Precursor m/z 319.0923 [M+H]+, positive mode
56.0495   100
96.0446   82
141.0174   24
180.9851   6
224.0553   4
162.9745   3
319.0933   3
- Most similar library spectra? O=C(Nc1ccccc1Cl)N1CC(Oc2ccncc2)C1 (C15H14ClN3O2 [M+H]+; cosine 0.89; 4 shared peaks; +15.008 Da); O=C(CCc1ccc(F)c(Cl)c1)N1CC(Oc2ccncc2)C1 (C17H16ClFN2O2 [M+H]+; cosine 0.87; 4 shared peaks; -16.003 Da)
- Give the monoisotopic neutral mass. 318.0838
- Identify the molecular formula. C16H15FN2O2S
- Double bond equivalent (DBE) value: 10
- Please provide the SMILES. O=C(CSc1ccc(F)cc1)N1CC(Oc2ccncc2)C1
- Which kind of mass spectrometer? Orbitrap ID-X
- CE: NCE 30%
